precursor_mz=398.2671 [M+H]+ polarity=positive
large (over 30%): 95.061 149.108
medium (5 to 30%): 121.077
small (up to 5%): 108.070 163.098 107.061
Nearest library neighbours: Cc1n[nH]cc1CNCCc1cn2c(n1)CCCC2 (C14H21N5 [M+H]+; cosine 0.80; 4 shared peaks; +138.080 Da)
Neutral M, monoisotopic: 397.2590
Determine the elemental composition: C21H31N7O
Putative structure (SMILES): CNC(=O)c1nc(C)c(C)c(N2CCC(NCc3cnn(C4CCC4)c3C)C2)n1
Instrument: Bruker timsTOF Pro 2
CE: 60 eV
CCS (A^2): 203.7
